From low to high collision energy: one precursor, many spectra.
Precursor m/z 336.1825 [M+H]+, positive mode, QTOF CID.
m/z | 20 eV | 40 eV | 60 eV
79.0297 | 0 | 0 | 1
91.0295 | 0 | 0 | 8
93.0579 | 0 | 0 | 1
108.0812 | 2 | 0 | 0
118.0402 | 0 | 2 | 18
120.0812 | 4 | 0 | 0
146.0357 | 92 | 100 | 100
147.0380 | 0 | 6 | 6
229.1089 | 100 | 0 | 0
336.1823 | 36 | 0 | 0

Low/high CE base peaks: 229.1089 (C12H13N4O+) / 146.0357 (C7H4N3O+).
Provide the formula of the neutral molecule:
C19H21N5O
Canonical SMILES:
c1(N(C)C2CCN(C(=O)c3cnn4ccncc34)CC2)ccccc1
